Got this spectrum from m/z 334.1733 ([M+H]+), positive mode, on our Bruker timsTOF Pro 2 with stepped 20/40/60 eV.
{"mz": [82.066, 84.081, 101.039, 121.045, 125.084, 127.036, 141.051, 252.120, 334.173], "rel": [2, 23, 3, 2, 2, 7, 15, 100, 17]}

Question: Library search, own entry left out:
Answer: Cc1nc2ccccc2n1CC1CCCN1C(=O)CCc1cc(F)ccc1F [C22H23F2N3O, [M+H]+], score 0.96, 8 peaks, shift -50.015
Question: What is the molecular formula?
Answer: C18H21F2N3O
Question: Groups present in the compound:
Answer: amide; benzene ring; pyrrolidine; imidazole; aryl fluoride
Question: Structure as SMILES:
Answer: Cc1nccn1CC1CCCN1C(=O)CCc1cccc(F)c1F
